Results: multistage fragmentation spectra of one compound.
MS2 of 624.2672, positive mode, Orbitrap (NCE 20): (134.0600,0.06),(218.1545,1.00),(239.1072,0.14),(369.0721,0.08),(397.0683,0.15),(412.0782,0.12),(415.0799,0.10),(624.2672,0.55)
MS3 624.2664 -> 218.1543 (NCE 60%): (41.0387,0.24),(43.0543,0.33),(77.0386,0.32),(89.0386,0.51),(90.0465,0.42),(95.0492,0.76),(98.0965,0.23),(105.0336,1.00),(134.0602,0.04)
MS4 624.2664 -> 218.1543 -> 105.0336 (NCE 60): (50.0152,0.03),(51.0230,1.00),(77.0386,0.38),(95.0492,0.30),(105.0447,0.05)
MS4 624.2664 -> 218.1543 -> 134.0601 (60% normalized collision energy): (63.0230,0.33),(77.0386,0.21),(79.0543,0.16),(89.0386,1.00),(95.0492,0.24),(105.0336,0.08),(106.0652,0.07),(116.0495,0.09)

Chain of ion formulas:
C32H42N5O4S2+ -(C18H22N4O3S2)-> C14H20NO+ -(C7H15N)-> C7H5O+
C32H42N5O4S2+ -(C18H22N4O3S2)-> C14H20NO+ -(C6H12)-> C8H8NO+
{"adduct": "[M+H]+", "formula": "C32H41N5O4S2", "class": "Benzene and substituted derivatives / Toluenes", "smiles": "O=C(C)N1CCN(C(=O)c2cc(Sc3cnc(NC(=O)c4ccc(CNC(C)C(C)(C)C)cc4)s3)c(C)cc2OC)CC1"}
